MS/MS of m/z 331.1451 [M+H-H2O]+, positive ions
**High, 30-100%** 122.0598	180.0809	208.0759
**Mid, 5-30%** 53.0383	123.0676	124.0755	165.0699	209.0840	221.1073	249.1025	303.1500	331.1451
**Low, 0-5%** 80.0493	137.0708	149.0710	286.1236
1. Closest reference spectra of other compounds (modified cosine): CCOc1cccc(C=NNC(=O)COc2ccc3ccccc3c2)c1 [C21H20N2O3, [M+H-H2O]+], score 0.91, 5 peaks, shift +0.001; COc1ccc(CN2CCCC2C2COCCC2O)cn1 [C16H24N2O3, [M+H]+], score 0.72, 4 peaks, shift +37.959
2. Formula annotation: C21H20N2O3
3. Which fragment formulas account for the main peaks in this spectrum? 208.0759 C14H10NO+; 180.0809 C13H10N+; 122.0598 C7H8NO+
4. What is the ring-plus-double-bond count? 13
5. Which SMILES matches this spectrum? CC(=NNC(=O)C(O)(c1ccccc1)c1ccccc1)c1ccc(C)o1
6. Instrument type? Orbitrap ID-X
7. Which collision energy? NCE 30
